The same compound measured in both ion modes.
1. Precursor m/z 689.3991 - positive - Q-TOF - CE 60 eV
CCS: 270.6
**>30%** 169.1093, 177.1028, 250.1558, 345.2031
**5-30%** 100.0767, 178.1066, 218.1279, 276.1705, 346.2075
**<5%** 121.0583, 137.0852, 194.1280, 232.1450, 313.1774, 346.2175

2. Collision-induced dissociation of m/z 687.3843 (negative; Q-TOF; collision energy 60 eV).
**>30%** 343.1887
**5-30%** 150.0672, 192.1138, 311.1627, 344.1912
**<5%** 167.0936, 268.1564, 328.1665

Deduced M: 344.1959 from 689.3991 as [2M+H]+, 344.1958 from 687.3843 as [2M-H]-.
1. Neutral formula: C17H24N6O2
2. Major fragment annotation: from the [2M+H]+ precursor, 345.2031 C17H25N6O2+; 276.1705 C15H22N3O2+; 250.1558 C13H20N3O2+; 177.1028 C10H13N2O+; 169.1093 C7H13N4O+
3. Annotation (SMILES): COC1CC(c2ncn[nH]2)N(C(=O)c2cc(C3CCCCC3)n[nH]2)C1
4. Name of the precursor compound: 5-[(2S,4R)-1-(3-cyclohexyl-1H-pyrazole-5-carbonyl)-4-methoxypyrrolidin-2-yl]-1H-1,2,4-triazole
